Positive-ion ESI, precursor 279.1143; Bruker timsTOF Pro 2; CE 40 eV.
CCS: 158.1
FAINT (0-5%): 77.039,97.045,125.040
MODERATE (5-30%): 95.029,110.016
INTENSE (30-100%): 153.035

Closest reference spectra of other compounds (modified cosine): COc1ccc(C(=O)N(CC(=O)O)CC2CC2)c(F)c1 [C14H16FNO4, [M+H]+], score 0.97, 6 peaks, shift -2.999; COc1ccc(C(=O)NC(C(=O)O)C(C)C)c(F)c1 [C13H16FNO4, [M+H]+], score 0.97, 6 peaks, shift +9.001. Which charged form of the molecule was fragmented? [M+H]+. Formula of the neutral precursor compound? C14H15FN2O3. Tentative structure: COc1ccc(C(=O)N(C)Cc2cc(C)on2)c(F)c1. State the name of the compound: 2-fluoro-4-methoxy-N-methyl-N-[(5-methyl-1,2-oxazol-3-yl)methyl]benzamide.
